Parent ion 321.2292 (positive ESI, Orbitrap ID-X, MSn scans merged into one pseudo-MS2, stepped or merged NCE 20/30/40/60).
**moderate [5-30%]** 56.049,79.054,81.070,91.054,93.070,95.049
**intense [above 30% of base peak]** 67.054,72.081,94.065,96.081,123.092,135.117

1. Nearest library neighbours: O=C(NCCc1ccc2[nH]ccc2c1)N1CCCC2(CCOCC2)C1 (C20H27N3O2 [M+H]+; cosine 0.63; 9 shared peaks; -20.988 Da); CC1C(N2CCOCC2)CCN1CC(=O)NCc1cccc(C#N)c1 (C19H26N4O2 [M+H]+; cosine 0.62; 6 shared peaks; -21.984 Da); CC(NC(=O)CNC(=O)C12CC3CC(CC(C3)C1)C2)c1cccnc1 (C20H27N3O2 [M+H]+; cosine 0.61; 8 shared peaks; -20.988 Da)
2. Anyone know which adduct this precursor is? [M+H]+
3. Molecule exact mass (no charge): 320.2212
4. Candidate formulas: C14H29FN4O3 (-1.4 ppm), C17H28N4O2 (+2.2 ppm), C16H33ClN2O2 (-3.5 ppm); 7 CHNOPSFCl formulas within 5 ppm
5. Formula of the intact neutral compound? C17H28N4O2
6. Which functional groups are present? amide, alcohol
7. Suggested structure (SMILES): CC(O)c1cn(C2CN(C(=O)CCCC3CCCCC3)C2)nn1
